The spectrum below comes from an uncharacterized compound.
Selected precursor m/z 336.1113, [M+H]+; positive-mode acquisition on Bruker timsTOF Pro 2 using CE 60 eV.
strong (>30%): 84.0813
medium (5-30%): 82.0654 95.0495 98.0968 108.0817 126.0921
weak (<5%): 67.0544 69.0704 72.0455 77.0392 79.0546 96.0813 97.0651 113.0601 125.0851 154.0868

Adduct [M+H]+ -> M = 336.1113 - 1.0073 = 335.1040 Da
72 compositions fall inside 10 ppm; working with C16H18ClN3O3 (+1.1 ppm; RDBE 9).
Assigned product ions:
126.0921 C7H12NO+, loss of C9H7ClN2O2
108.0817 C7H10N+, loss of C9H9ClN2O3
98.0968 C6H12N+, loss of C10H7ClN2O3
95.0495 C6H7O+, loss of C10H12ClN3O2
84.0813 C5H10N+, loss of C11H9ClN2O3
82.0654 C5H8N+, loss of C11H11ClN2O3
72.0455 C3H6NO+, loss of C13H13ClN2O2
Record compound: 3-[3-(4-chloro-2-methoxyphenyl)-1,2,4-oxadiazol-5-yl]-1-methylazepan-2-one [C16H18ClN3O3] COc1cc(Cl)ccc1-c1noc(C2CCCCN(C)C2=O)n1
